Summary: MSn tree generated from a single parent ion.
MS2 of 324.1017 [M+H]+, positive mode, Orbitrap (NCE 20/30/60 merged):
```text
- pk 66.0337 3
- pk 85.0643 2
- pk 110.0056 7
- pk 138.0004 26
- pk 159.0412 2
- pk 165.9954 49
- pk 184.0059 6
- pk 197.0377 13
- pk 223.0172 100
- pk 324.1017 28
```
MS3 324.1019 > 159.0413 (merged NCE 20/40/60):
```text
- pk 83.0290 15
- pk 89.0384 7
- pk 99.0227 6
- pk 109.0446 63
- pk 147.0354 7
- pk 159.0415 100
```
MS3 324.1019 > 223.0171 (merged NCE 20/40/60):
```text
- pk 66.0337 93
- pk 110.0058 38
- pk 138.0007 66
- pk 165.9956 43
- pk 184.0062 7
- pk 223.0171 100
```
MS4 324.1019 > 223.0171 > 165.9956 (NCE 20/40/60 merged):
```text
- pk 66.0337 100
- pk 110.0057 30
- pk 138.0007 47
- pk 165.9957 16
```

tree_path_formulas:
C14H18N3O4S+ -(C5H11NO)-> C9H7N2O3S+ -(C2H3NO)-> C7H4NO2S+
Formula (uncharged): C14H17N3O4S. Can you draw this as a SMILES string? Cn1c(=O)c2cc(C(=O)NCC3CCCO3)sc2n(C)c1=O.
